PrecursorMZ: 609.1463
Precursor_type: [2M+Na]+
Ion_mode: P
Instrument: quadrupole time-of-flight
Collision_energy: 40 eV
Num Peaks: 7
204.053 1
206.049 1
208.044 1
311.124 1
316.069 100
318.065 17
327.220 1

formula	C11H12ClN7O
fragments	316.069 C11H12ClN7NaO+
smiles	O=C(Nc1nnc[nH]1)c1nc(N2CCCC2)ncc1Cl
